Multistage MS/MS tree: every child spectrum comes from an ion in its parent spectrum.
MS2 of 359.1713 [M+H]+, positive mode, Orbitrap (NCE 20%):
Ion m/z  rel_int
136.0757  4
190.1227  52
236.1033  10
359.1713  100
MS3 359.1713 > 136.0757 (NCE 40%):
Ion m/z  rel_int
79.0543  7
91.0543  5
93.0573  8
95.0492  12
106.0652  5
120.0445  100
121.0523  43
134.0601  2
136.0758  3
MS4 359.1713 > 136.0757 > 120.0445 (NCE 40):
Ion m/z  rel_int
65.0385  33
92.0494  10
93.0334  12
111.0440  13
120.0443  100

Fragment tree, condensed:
C18H23N4O4+ -(C10H13N3O3)-> C8H10NO+ -(CH4)-> C7H6NO+
Q: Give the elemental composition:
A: C18H22N4O4
Q: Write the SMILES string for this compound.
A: COc1ccccc1N1CCC(NC(=O)c2cn(C)c(=O)[nH]c2=O)CC1
